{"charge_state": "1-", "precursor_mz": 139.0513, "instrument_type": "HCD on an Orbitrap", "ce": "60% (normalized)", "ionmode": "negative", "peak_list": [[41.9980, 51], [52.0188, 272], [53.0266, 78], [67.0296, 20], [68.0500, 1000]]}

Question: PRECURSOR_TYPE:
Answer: [M-H]-
Question: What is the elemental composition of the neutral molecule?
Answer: C6H8N2O2
Question: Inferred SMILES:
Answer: Cc1cnn(C)c1C(=O)O
